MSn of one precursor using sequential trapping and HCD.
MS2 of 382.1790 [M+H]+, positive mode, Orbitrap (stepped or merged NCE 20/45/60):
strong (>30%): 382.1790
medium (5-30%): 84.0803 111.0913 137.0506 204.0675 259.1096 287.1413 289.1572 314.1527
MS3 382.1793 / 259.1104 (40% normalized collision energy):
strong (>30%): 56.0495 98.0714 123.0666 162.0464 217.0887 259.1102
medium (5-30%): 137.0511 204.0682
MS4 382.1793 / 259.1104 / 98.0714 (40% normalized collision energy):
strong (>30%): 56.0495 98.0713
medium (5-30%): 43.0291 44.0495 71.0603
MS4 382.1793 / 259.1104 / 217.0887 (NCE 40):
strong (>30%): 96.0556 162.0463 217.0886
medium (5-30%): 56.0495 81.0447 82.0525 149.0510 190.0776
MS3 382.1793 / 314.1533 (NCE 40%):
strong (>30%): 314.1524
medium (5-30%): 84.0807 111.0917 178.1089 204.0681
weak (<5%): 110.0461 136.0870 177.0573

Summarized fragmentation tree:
C19H21FN7O+, minus C7H9NO gives C12H12FN6+, minus CH2N2 gives C11H10FN4+
C19H21FN7O+, minus C4H4O gives C15H17FN7+
1. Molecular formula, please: C19H20FN7O
2. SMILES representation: Fc1ccc(Nc2nc(NN=Cc3ccco3)nc(N3CCCCC3)n2)cc1
